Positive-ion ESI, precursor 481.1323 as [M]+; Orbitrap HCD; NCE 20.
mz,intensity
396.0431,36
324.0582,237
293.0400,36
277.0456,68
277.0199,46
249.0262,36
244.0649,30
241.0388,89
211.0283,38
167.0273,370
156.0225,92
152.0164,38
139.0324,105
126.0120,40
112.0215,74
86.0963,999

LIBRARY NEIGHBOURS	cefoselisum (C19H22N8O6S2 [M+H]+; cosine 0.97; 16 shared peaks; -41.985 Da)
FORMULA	C19H25N6O5S2+
PRECURSOR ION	C19H25N6O5S2+
FRAGMENTS	324.0582 C12H14N5O2S2+, 167.0273 C7H7N2OS+, 156.0225 C5H6N3OS+, 139.0324 C6H7N2S+, 86.0963 C5H12N+
CLASS	Organoheterocyclic compounds > Lactams > Beta lactams
NAME	cefepime
SMILES	CON=C(C(=O)NC1C(=O)N2C(C(=O)O)=C(C[N+]3(C)CCCC3)CSC12)c1csc(N)n1
